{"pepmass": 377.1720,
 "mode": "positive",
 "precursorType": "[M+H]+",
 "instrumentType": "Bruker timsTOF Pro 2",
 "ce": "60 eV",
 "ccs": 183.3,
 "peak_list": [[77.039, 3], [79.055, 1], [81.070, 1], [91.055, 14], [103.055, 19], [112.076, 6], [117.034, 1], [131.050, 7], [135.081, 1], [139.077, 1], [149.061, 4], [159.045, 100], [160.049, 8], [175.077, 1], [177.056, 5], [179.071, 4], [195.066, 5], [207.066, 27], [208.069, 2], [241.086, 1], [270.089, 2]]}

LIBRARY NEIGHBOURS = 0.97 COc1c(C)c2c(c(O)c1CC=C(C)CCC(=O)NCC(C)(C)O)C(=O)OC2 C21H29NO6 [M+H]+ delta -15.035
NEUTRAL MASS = 376.1634
FORMULA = C19H24N2O6
FRAGMENTS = 207.066 C11H11O4+, 159.045 C10H7O2+, 103.055 C8H7+
SMILES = COc1c(C)c2c(c(O)c1CC=C(C)CCC(=O)NCC(N)=O)C(=O)OC2
NAME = N-(carbamoylmethyl)-6-(4-hydroxy-6-methoxy-7-methyl-3-oxo-1,3-dihydro-2-benzofuran-5-yl)-4-methylhex-4-enamide
